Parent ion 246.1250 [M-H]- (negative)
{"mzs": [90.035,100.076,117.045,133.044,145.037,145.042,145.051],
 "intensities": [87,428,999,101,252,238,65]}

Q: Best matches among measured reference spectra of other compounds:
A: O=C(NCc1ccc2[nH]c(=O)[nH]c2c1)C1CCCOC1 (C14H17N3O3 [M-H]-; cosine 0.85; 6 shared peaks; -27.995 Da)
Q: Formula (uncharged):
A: C13H17N3O2
Q: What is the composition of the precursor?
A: C13H16N3O2-
Q: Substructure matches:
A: amide, benzene ring, imidazole
Q: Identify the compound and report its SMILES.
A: c1(=O)[nH]c2ccc(CNC(=O)C(C)(C)C)cc2[nH]1
Q: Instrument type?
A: Bruker timsTOF Pro 2
Q: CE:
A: 60 eV
Q: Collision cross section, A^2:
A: 169.1
